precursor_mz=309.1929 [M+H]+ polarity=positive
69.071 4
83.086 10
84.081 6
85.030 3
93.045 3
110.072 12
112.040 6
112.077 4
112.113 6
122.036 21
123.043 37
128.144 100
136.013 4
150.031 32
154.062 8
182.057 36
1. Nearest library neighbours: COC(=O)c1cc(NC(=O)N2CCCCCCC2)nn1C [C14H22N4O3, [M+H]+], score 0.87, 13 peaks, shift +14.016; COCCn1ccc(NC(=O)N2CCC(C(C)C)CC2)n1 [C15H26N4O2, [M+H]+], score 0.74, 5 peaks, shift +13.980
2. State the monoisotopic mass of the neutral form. 308.1848
3. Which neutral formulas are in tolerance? C12H25FN4O4 (-1.2 ppm), C15H24N4O3 (+2.5 ppm), C15H32O2S2 (+4.1 ppm), C13H21FN8 (-5.5 ppm), C15H24F4N2 (-6.3 ppm); 14 CHNOPSFCl formulas within 10 ppm
4. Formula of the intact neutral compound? C15H24N4O3
5. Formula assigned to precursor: C15H25N4O3+
6. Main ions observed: 182.057 C7H8N3O3+; 150.031 C6H4N3O2+; 128.144 C8H18N+; 122.036 C5H4N3O+; 110.072 C5H8N3+
7. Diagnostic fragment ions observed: 84.081 = tetrahydropyridinium (piperidine type)
8. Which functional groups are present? ester, methoxy, urea, piperidine, pyrazole
9. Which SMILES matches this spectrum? COC(=O)c1cc(NC(=O)N2CCC(C(C)C)CC2)nn1C
10. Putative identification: methyl 1-methyl-3-{[4-(propan-2-yl)piperidine-1-carbonyl]amino}-1H-pyrazole-5-carboxylate
11. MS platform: Bruker timsTOF Pro 2
12. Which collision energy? 60 eV
13. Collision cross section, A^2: 178.9
